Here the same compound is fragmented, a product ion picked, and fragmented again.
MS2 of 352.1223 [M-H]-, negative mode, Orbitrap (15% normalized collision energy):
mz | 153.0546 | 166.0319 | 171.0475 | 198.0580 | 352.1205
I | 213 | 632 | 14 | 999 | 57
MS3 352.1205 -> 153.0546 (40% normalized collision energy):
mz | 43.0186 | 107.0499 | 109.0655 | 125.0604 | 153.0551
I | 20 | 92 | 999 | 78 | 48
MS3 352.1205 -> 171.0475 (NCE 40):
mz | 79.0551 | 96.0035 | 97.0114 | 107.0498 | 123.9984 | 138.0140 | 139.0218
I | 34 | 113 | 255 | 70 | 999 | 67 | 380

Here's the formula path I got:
C17H22NO5S- -(C9H13NO2S)-> C8H9O3-
C17H22NO5S- -(C9H11NO3)-> C8H11O2S-
formula	C17H23NO5S
smiles	CCCc1cc(C(=O)OC)c(NC(=O)C2CCCCC2C(=O)O)s1
